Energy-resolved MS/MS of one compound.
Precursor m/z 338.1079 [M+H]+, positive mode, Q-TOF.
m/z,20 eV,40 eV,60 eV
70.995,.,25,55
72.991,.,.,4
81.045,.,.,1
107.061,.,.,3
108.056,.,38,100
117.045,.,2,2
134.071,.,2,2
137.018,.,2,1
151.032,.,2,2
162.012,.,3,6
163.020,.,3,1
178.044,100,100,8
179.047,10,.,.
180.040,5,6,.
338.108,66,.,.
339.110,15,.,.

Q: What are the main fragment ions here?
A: 178.044 C8H8N3S+
Q: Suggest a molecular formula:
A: C17H15N5OS
Q: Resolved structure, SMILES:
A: c1(-c2cnn(C)c2)nc(Cn2cnc3ccc(C)cc3c2=O)cs1
Q: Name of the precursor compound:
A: 6-methyl-3-{[2-(1-methyl-1H-pyrazol-4-yl)-1,3-thiazol-4-yl]methyl}-3,4-dihydroquinazolin-4-one
